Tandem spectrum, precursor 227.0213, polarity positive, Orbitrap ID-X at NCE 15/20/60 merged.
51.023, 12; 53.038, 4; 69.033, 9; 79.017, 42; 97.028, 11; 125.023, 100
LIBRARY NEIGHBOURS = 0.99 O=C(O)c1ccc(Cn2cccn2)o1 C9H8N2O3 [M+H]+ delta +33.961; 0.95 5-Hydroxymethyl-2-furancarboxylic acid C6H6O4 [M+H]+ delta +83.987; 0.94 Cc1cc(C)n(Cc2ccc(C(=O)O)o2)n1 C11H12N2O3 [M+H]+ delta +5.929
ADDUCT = [M+H]+
FORMULA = C9H7ClN2O3
FRAGMENTS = 125.023 C6H5O3+; 97.028 C5H5O2+; 79.017 C5H3O+; 69.033 C4H5O+; 53.038 C4H5+; 51.023 C4H3+
SMILES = O=C(O)c1ccc(Cn2cc(Cl)cn2)o1
